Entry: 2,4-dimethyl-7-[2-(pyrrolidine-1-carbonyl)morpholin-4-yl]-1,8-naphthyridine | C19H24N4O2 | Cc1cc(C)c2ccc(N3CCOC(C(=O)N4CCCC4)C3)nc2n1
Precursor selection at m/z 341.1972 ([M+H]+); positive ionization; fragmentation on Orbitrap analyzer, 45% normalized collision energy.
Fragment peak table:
242.129 (100, C14H16N3O+), 200.118 (94, C12H14N3+), 341.197 (37, C19H25N4O2+), 186.103 (11, C11H12N3+), 270.124 (8, C15H16N3O2+), 121.028 (3, C7H5O2+)
